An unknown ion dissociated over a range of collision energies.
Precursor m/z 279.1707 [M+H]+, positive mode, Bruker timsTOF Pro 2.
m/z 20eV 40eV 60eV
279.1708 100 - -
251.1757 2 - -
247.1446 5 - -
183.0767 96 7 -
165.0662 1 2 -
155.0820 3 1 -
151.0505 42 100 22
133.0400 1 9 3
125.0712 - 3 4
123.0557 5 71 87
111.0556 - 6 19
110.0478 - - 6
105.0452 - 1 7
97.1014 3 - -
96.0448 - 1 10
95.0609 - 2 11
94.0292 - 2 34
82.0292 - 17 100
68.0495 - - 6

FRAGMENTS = 183.0767 C8H11N2O3+, 151.0505 C7H7N2O2+, 123.0557 C6H7N2O+, 111.0556 C5H7N2O+, 95.0609 C5H7N2+, 94.0292 C5H4NO+
FORMULA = C15H22N2O3
SMILES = COCC(=O)Nc1ncccc1OCC1CCCCC1
NAME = N-[3-(cyclohexylmethoxy)pyridin-2-yl]-2-methoxyacetamide
